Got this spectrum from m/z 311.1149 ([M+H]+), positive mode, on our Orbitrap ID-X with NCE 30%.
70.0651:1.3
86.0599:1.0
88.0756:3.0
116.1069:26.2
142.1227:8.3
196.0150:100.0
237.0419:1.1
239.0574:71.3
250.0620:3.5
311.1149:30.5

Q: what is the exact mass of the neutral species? 310.1075. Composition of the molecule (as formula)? C11H17F3N4OS. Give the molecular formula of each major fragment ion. 239.0574 C7H10F3N4S+; 196.0150 C5H5F3N3S+; 116.1069 C6H14NO+. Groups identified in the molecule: tertiary amine, morpholine, trifluoromethyl. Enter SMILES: CC1(C)CN(CCNc2nc(C(F)(F)F)ns2)CCO1.
